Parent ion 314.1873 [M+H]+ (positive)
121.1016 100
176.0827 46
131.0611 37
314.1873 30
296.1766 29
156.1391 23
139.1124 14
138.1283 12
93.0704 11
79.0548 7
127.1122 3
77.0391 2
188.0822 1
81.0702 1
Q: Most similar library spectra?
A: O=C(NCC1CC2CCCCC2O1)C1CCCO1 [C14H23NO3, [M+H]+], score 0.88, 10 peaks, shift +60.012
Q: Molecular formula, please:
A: C18H23N3O2
Q: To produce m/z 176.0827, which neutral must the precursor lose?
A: C9H14O
Q: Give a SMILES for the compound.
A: N#Cc1ccc(NCC(=O)N2CCC(O)C23CCCCC3)cc1
Q: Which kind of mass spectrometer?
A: Bruker timsTOF Pro 2
Q: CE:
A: 20 eV
Q: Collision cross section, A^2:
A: 181.8
